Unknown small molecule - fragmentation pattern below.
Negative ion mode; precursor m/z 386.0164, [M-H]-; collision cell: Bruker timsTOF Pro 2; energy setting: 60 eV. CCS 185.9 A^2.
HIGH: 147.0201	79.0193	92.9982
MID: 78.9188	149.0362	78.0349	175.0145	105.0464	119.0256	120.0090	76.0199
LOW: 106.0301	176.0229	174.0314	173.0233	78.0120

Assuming [M-H]-, subtracting the adduct gives 386.0164 + 1.0073 = 387.0237 Da for the neutral.
Elemental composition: C17H14BrN3O3, +4.7 ppm, RDBE 12.
Formulas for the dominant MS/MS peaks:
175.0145 C8H3N2O3-, loss of C9H10BrN
149.0362 C7H5N2O2-, loss of C10H8BrNO
147.0201 C7H3N2O2-, loss of C10H10BrNO
120.0090 C6H2NO2-, loss of C11H11BrN2O
119.0256 C6H3N2O-, loss of C11H10BrNO2
105.0464 C6H5N2-, loss of C11H8BrNO3
78.9188 Br-, loss of C17H13N3O3; bromide
Final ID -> Cc1oc2nc[nH]c(=O)c2c1C(=O)NC1CC1c1ccc(Br)cc1 | C17H14BrN3O3
